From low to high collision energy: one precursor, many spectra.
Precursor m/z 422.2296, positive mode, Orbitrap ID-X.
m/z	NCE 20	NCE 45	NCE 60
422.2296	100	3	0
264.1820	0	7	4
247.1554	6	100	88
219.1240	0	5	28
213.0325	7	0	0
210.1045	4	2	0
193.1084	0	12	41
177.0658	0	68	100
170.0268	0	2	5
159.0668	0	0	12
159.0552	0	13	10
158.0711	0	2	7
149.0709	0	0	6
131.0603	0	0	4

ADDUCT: [M+H]+
FORMULA: C22H27N7O2
SMILES: Cc1nc2c(C(=O)NC3CCCN(c4cc(N5CCOCC5)ncn4)C3)cccc2[nH]1
